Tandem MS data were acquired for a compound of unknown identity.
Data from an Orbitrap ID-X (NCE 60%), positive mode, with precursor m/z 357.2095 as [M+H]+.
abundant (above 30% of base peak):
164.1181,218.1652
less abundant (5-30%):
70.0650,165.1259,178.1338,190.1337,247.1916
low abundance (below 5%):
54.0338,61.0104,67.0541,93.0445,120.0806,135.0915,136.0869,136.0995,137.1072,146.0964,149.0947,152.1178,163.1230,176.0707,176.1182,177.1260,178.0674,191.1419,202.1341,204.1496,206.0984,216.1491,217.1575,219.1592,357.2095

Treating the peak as [M+H]+ leaves a neutral of 357.2095 - 1.0073 = 356.2022 Da.
Elemental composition C17H26F2N4O2 (-0.4 ppm, RDBE 6), picked from 22 formulas within 5 ppm.
Fragment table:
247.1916 C14H23N4+, loss of C3H4F2O2
218.1652 C13H20N3+, loss of C4H7F2NO2
190.1337 C11H16N3+, loss of C6H11F2NO2
164.1181 C9H14N3+, loss of C8H13F2NO2
70.0650 C4H8N+, loss of C13H19F2N3O2
Which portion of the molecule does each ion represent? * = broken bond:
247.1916 *N(C)C1CCN(c2cc(C)nc(C(C)C)n2)CC1
218.1652 *C1CCN(c2cc(C)nc(C(C)C)n2)CC1
In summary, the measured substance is Cc1cc(N2CCC(N(C)C(=O)COC(F)F)CC2)nc(C(C)C)n1, of composition C17H26F2N4O2.
